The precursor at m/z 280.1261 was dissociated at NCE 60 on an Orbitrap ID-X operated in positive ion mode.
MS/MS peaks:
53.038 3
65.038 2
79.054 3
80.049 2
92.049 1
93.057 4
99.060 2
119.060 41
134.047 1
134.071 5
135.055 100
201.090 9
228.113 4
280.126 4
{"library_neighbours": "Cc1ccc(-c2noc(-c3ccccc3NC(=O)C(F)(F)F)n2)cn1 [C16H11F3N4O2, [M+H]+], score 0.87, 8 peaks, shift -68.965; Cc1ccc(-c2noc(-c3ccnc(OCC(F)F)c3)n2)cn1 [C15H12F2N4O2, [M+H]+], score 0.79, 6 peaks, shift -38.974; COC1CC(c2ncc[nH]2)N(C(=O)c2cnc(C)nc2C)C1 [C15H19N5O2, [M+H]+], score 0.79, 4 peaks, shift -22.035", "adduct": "[M+H]+", "candidate_formulas": "C9H13N9O2 (-1.4 ppm), C14H15F2N3O (+1.8 ppm), C8H17N5O6 (+3.4 ppm); 9 CHNOPSFCl formulas within 5 ppm", "formula": "C14H15F2N3O", "precursor_ion": "C14H16F2N3O+", "fragments": "228.113 C13H14N3O+; 201.090 C11H11N3O+; 135.055 C7H7N2O+; 134.071 C7H8N3+; 119.060 C7H7N2+; 93.057 C6H7N+", "smiles": "Cc1cncc(-c2noc(C3(C(F)F)CCCC3)n2)c1"}
